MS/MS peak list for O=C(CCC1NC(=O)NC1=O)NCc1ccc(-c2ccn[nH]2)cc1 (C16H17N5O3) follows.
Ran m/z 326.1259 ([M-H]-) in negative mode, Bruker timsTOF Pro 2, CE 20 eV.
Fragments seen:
Dominant (>30%)	255.1250 [C14H15N4O-]	326.1265 [C16H16N5O3-]
Intermediate (5-30%)	198.0674 [C11H8N3O-]	255.0889	283.1200 [C15H15N4O2-]
Minor (<5%)	99.0208 [C3H3N2O2-]	111.0197 [C4H3N2O2-]	127.0512 [C5H7N2O2-]	226.0971 [C13H12N3O-]	282.1360 [C15H16N5O-]
CCS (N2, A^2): 168.6
